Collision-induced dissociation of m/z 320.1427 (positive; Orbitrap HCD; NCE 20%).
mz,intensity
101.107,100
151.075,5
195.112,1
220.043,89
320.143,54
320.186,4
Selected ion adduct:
[M+H]+
What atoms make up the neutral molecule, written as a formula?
C16H21N3O2S
Report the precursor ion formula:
C16H22N3O2S+
What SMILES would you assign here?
CN1CCN(C(=O)CC2CSc3ccccc3NC2=O)CC1
